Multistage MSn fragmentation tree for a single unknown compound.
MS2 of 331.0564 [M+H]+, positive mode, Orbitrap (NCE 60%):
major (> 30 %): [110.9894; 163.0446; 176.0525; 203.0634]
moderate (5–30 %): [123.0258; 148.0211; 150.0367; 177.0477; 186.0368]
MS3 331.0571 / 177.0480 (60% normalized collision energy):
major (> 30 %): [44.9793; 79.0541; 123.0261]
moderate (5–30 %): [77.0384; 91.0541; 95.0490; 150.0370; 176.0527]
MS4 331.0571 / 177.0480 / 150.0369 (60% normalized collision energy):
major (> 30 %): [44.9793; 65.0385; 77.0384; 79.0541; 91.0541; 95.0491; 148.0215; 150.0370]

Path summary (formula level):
C16H15N2O2S2+, minus C7H6O2S gives C9H9N2S+, minus CHN gives C8H8NS+
{"formula": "C16H14N2O2S2", "smiles": "Cc1cccc2sc(N3CC(OC(=O)c4ccsc4)C3)nc12"}
